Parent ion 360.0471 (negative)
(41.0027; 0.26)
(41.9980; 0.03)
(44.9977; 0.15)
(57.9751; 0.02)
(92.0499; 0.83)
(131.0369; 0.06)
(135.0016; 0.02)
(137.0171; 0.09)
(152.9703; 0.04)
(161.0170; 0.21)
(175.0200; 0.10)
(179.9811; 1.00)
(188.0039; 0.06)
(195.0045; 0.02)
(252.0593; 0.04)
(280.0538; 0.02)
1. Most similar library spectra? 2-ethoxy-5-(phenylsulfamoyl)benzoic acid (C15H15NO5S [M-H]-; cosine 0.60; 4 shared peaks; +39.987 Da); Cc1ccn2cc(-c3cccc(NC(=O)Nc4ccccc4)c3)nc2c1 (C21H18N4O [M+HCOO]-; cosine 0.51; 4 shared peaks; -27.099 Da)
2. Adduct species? [M+HCOO]-
3. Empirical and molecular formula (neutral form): C15H13N3OS2
4. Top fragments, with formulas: 137.0171 C6H5N2S-, 92.0499 C6H6N-, 41.0027 C2HO-
5. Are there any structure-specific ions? 41.9980 = cyanate
6. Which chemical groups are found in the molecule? amide; thioether; benzene ring
7. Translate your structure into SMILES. O=C(CSCc1ccc2nsnc2c1)Nc1ccccc1
8. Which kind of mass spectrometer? Orbitrap ID-X
9. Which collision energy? NCE 60%
